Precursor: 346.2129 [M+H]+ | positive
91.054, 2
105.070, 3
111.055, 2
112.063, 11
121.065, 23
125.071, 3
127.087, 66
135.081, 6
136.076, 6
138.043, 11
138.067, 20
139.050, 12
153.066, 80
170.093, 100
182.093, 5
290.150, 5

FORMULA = C19H27N3O3
NAME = N-{[2-(tert-butoxy)-4-methylphenyl]methyl}-5-methoxy-1,3-dimethyl-1H-pyrazole-4-carboxamide
SMILES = COc1c(C(=O)NCc2ccc(C)cc2OC(C)(C)C)c(C)nn1C
INSTRUMENT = Bruker timsTOF Pro 2
COLLISION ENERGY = 40 eV
CCS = 188.9
